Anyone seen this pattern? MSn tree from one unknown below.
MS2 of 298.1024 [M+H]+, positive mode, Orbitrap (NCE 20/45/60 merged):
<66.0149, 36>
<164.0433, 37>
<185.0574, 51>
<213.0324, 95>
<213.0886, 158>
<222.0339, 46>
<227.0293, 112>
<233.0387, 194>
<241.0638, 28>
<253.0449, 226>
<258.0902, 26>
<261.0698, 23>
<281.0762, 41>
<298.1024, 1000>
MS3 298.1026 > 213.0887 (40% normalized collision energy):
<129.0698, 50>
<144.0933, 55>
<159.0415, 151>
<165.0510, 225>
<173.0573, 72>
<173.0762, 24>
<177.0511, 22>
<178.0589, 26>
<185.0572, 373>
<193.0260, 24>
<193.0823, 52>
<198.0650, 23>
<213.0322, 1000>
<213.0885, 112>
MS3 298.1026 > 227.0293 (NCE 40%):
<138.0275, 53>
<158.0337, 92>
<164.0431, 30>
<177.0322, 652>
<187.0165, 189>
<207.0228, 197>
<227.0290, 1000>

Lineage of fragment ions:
C13H14F6N+ -(CH2F3N)-> C12H12F3+
C13H14F6N+ -(C4H9N)-> C9H5F6+
Question: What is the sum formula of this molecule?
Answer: C13H13F6N
Question: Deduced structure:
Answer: C1CCNC(c2cc(C(F)(F)F)cc(C(F)(F)F)c2)C1
